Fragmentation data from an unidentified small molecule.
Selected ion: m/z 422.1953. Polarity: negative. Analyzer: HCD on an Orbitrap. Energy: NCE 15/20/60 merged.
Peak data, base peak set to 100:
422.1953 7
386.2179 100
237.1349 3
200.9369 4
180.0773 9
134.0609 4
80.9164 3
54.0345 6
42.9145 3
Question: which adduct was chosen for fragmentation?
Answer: [M+Cl]-
Question: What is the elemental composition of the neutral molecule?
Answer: C20H29N5O3
Question: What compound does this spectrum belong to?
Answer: urapidil
Question: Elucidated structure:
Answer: COc1ccccc1N1CCN(CCCNc2cc(=O)n(C)c(=O)n2C)CC1
